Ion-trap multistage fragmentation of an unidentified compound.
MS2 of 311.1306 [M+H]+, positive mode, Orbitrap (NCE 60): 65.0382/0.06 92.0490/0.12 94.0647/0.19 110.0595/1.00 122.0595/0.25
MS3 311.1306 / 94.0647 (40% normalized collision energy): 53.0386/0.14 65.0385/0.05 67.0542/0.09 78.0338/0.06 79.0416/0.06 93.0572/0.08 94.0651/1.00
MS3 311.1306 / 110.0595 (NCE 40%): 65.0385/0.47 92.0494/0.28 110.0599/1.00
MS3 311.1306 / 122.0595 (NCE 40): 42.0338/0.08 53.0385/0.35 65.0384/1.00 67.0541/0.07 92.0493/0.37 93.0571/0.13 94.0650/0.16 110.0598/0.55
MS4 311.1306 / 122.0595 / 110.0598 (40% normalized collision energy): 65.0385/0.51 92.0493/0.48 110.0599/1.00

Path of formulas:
C17H16FN4O+, minus C11H8FN3O gives C6H8N+
C17H16FN4O+, minus C11H8FN3 gives C6H8NO+
C17H16FN4O+, minus C10H8FN3 gives C7H8NO+, minus C gives C6H8NO+
Question: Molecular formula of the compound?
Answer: C17H15FN4O
Question: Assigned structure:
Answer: N(Cc1cccnc1OC)c1ncnc(-c2ccccc2)c1F
